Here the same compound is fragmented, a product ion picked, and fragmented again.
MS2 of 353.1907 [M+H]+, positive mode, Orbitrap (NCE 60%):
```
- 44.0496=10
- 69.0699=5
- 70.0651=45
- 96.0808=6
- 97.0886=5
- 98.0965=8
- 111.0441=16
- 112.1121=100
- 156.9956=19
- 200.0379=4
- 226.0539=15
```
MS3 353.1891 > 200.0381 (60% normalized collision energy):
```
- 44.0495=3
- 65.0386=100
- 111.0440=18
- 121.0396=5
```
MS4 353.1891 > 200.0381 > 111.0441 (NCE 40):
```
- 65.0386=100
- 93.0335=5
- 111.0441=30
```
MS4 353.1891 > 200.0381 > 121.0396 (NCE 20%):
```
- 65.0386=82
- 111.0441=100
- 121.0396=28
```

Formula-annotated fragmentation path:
C18H29N2O3S+ -(C10H19N)-> C8H10NO3S+
formula: C18H28N2O3S
smiles: CC1CCN(CCC2CCCN2S(=O)(=O)c2cccc(O)c2)CC1
